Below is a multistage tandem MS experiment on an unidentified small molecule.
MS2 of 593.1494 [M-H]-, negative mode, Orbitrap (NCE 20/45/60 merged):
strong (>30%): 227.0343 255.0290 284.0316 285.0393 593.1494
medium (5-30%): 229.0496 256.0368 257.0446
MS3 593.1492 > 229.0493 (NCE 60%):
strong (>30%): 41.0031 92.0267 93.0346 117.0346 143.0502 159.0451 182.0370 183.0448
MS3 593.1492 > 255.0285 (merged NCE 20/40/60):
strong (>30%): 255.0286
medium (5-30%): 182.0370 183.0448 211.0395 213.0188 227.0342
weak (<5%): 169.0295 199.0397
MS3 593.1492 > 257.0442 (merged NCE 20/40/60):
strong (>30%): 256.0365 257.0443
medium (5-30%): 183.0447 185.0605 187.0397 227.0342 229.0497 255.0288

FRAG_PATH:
C27H29O15- -(C13H22O10)-> C14H7O5-
C27H29O15- -(C13H20O10)-> C14H9O5-
Formula: C27H30O15
Np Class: Shikimates and Phenylpropanoids > Flavonoids
Smiles: OC1C(O)C(C)OC(OCC2OC(Oc3c(-c4ccc(O)cc4)oc4cc(O)cc(O)c4c3=O)C(O)C(O)C2O)C1O
Name: Nicotiflorin
Reported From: Ginkgo biloba, Camellia sinensis, Prunus avium and 135 more
